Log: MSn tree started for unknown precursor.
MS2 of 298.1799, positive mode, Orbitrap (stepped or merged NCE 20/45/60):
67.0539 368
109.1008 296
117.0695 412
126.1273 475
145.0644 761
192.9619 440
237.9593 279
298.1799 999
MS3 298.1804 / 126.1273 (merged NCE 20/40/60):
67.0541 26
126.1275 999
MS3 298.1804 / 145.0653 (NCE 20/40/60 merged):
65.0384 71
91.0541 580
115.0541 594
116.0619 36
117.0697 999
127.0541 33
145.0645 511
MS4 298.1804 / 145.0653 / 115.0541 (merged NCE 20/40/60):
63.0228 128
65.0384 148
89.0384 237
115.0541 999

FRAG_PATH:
C19H24NO2+, minus C11H8O2 gives C8H16N+
C19H24NO2+, minus C9H15NO gives C10H9O+, minus CH2O gives C9H7+
1. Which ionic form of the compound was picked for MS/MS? [M+H-H2O]+
2. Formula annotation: C19H25NO3
3. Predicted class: Phenylpropanoids and polyketides > Phenylpropanoic acids
4. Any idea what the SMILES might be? O=C(O)C(CC(=O)N1CC2CCCCC2C1)Cc1ccccc1
5. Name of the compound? Mitiglinide
